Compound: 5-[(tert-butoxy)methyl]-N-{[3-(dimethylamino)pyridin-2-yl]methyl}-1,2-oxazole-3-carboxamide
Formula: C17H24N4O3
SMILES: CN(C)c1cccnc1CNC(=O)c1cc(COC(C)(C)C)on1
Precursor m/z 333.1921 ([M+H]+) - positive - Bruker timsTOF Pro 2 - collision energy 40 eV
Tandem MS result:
92.050  11 = C6H6N+
107.061  3 = C6H7N2+
119.061  3 = C7H7N2+
120.069  2 = C7H8N2+
123.092  6 = C7H11N2+
135.092  100 = C8H11N2+
CCS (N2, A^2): 191.5
